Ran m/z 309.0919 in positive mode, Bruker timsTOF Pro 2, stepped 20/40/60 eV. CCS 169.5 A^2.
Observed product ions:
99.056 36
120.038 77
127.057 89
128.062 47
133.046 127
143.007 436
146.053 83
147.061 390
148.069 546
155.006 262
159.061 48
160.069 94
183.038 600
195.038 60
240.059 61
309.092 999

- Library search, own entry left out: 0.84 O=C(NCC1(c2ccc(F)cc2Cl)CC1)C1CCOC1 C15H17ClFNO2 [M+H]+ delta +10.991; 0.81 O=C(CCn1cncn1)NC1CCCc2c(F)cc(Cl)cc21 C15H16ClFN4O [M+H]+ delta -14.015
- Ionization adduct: [M+H]+
- So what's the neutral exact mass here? 308.0840
- Formula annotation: C14H14ClFN4O
- Note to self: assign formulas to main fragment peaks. 183.038 C10H9ClF+, 155.006 C8H5ClF+, 148.069 C10H9F+, 147.061 C10H8F+, 146.053 C10H7F+, 143.007 C7H5ClF+, 133.046 C9H6F+, 120.038 C8H5F+
- rdbe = 9
- Structure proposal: O=C(Cn1ccnn1)NCC1(c2ccc(F)cc2Cl)CC1
